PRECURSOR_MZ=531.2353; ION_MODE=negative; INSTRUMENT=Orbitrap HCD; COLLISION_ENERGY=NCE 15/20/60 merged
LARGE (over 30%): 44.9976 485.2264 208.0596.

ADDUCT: [M+HCOO]-
NEUTRAL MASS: 486.2366
FORMULA: C26H34N2O7
SMILES: COc1cc(CNC(=O)C2(C)CCN(C(=O)c3cc(OC)c(OC)c(OC)c3)CC2)cc(OC)c1
NAME: N-[(3,5-DIMETHOXYPHENYL)METHYL]-4-METHYL-1-(3,4,5-TRIMETHOXYBENZOYL)PIPERIDINE-4-CARBOXAMIDE
